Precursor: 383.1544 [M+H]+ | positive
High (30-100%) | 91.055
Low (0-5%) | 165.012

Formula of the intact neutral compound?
C20H22N4O2S
Top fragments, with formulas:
91.055 C7H7+
Rings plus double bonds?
12
Substructures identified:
amide, lactam, benzene ring, piperazine, thiophene, pyrazole
SMILES:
Cc1nn(Cc2ccccc2)c2sc(C(=O)N3CCNC(=O)C3(C)C)cc12
Instrument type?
Bruker timsTOF Pro 2
Collision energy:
60 eV
Collision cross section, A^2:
199.4
